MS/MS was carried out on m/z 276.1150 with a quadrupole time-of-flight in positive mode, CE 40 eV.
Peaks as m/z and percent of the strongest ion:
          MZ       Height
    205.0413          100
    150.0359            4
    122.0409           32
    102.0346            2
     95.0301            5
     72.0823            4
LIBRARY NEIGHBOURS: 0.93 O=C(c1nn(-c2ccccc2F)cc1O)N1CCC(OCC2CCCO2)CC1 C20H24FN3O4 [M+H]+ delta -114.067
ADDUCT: [M+H]+
FORMULA: C14H14FN3O2
NEUTRAL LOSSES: C4H9N (pyrrolidine) to 205.0413
RDBE: 9
GROUPS: amide, benzene ring, pyrrolidine, pyrazole, aryl fluoride
SMILES: O=C(c1nn(-c2ccccc2F)cc1O)N1CCCC1
